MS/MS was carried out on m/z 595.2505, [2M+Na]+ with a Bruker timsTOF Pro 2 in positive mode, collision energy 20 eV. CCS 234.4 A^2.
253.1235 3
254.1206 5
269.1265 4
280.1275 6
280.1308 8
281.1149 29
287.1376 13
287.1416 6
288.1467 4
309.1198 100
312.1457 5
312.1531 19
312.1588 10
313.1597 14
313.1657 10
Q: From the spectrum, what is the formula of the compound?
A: C16H18N2O3
Q: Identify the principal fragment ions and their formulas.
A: 269.1265 C14H18N2NaO2+
Q: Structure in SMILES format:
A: O=C(NCC1(O)CCOCC1)c1nccc2ccccc12
Q: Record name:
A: N-[(4-hydroxyoxan-4-yl)methyl]isoquinoline-1-carboxamide
